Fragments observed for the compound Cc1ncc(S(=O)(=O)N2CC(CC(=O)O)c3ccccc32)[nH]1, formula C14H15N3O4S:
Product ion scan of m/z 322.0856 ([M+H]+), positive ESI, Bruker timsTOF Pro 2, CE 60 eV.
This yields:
91.0547:19 117.0577:23 118.0656:100 130.0658:5
Collision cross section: 166.9
